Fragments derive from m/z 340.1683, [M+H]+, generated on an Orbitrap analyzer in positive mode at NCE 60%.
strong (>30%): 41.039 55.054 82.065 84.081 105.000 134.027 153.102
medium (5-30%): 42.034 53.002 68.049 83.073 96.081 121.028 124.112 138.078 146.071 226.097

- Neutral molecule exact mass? 339.1617
- Formula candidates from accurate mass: C11H26ClN7OS (+0.6 ppm), C10H26N7O2PS (+1.2 ppm), C16H25N3O3S (-1.9 ppm), C16H28ClF2NS (+3.3 ppm), C24H21NO (-3.8 ppm); 20 CHNOPSFCl formulas within 5 ppm
- What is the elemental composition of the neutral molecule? C16H25N3O3S
- What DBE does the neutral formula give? 6
- Write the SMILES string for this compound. CC(C)(C)c1ccc(OCC2CCN(S(=O)(=O)C3CC3)C2)nn1
